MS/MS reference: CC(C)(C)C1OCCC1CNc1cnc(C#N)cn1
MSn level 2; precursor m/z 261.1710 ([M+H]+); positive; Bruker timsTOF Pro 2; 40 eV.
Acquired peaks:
77.0135 / 4 "C4HN2+" | 79.0290 / 5 "C4H3N2+" | 81.0696 / 2 "C6H9+" | 93.0323 / 2 | 104.0244 / 17 "C5H2N3+" | 106.0406 / 38 "C5H4N3+" | 133.0514 / 100 "C6H5N4+"
Ion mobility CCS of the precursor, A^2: 163.2
